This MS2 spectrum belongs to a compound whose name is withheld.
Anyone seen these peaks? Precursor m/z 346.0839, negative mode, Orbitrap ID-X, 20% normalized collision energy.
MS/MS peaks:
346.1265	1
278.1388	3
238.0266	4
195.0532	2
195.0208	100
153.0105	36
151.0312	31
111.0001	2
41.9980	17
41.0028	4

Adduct [M-H]- -> M = 346.0839 + 1.0073 = 347.0912 Da
Accurate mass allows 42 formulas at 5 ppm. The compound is C18H18ClNO4 (-3.6 ppm, 10 rings plus double bonds).
Proposed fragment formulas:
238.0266 C11H9ClNO3-, loss of C7H8O
195.0208 C10H8ClO2-, loss of C8H9NO2
153.0105 C8H6ClO-, loss of C10H11NO3
151.0312 C9H8Cl-, loss of C9H9NO4
41.9980 CNO-, loss of C17H17ClO3; cyanate
41.0028 C2HO-, loss of C16H16ClNO3
Substructures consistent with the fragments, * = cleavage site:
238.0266 *C(=O)NCC(CC(=O)O)c1ccc(Cl)cc1
195.0208 *CC(CC(=O)O)c1ccc(Cl)cc1
151.0312 *CC(C*)c1ccc(Cl)cc1
Assigned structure O=C(O)CC(CNC(=O)OCc1ccccc1)c1ccc(Cl)cc1; molecular formula C18H18ClNO4.
